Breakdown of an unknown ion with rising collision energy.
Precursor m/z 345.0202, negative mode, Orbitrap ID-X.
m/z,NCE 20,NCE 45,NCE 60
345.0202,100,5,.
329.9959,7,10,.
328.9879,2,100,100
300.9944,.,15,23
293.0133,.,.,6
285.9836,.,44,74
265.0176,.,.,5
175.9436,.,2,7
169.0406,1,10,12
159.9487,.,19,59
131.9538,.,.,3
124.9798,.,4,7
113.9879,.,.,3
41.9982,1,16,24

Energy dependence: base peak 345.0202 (C17H11Cl2N2O2-) at low CE -> 328.9879 (C16H7Cl2N2O2-) at high CE.
adduct: [M-H]-
formula: C17H12Cl2N2O2
smiles: COc1c(Cl)cc(C(=O)Nc2cccc3ncccc23)cc1Cl
name: 3,5-dichloro-4-methoxy-N-(5-quinolinyl)benzamide
